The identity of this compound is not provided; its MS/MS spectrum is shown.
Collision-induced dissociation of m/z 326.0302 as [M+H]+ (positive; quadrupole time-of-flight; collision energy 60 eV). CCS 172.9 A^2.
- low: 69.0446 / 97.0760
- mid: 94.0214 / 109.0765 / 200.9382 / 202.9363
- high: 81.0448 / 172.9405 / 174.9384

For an [M+H]+ ion, the uncharged species has mass 326.0302 - 1.0073 = 325.0229 Da.
Elemental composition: C13H13BrFN3O, +1.0 ppm, RDBE 8.
Assign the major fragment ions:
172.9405 C6H3BrF+, loss of C7H11N3O
109.0765 C6H9N2+, loss of C7H5BrFNO
94.0214 C6H3F+, loss of C7H11BrN3O
81.0448 C4H5N2+, loss of C9H9BrFNO
69.0446 C3H5N2+, loss of C10H9BrFNO
Candidate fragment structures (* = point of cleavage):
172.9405 *c1cc(F)cc(Br)c1
109.0765 *Cc1cnn(CC)c1
94.0214 *c1cc(*)cc(F)c1
69.0446 *c1cnn(*)c1
Answer: C13H13BrFN3O, CCn1cc(CNC(=O)c2cc(F)cc(Br)c2)cn1
Some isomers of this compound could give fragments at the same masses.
